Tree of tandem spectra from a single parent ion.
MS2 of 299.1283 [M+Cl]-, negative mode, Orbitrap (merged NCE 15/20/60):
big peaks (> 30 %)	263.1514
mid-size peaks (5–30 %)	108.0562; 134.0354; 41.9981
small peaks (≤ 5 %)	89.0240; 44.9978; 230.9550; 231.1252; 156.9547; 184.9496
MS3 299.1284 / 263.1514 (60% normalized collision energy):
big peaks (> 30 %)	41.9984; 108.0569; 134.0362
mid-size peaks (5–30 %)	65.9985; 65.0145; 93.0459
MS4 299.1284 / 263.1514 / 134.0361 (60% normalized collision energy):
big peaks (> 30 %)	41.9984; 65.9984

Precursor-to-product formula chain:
C13H20ClN4O2-, minus ClH gives C13H19N4O2-, minus C7H15NO gives C6H4N3O-
1. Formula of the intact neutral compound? C13H20N4O2
2. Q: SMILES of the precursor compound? COC1(C)CCCN(C(=O)Nc2ccnnc2C)C1
